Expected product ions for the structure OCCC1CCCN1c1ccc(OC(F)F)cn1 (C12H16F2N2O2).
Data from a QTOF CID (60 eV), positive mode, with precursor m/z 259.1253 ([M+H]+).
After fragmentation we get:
(76.0191, 49)|(94.0295, 535)|(95.0615, 72)|(111.0561, 70)|(123.0561, 1000)|(144.0263, 127) = C6H4F2NO+|(163.0875, 72)|(173.0528, 135) = C7H7F2N2O+
Collision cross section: 152.8
